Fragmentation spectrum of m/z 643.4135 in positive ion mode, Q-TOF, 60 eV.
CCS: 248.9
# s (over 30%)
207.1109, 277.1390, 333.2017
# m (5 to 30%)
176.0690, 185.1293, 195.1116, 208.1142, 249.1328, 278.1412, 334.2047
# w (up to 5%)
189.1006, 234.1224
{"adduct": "[2M+Na]+", "formula": "C14H26N6O2", "fragments": "333.2017 C14H26N6NaO2+, 277.1390 C10H18N6NaO2+, 207.1109 C9H16N2NaO2+, 189.1006 C9H14N2NaO+, 176.0690 C8H11NNaO2+", "groups": "amide; alcohol; tertiary amine; piperidine", "name": "2-{1-[(1-tert-butyl-1H-1,2,3,4-tetrazol-5-yl)methyl]-3-hydroxypiperidin-3-yl}-N-methylacetamide", "smiles": "C1CN(Cc2nnnn2C(C)(C)C)CC(O)(CC(=O)NC)C1"}
